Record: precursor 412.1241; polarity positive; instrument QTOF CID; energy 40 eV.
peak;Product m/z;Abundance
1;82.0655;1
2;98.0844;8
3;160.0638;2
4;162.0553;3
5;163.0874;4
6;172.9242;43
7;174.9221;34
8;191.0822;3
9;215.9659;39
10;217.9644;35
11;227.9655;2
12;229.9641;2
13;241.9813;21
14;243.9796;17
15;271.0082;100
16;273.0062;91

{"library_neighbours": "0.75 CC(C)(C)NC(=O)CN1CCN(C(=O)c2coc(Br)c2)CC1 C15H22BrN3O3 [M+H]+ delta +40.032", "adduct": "[M+H]+", "neutral_mass": "411.1158", "formula": "C18H26BrN3O3", "fragments": "271.0082 C10H12BrN2O2+, 241.9813 C9H9BrNO2+, 215.9659 C7H7BrNO2+, 172.9242 C5H2BrO2+, 98.0844 C5H10N2+", "rdbe": "7", "smiles": "CC1CC(C)CN(C(=O)CN2CCN(C(=O)c3coc(Br)c3)CC2)C1"}
